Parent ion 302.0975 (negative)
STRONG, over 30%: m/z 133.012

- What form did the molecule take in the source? [M-H]-
- Computed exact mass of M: 303.1041
- Formulas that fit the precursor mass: C15H14F5N (+0.4 ppm), C7H19ClFN7OS (+1.1 ppm), C13H11F2N7 (+1.2 ppm), C15H17N3O2S (+2.1 ppm), C10H23FNO4PS (-7.2 ppm); 46 CHNOPSFCl formulas within 10 ppm
- Which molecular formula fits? C15H17N3O2S
- What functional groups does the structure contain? amide, benzene ring, thiazole
- Write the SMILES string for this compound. CC(=O)NCCNC(=O)c1sc(C)nc1-c1ccccc1
- Instrument: Bruker timsTOF Pro 2
- Collision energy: 60 eV
- CCS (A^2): 174.7
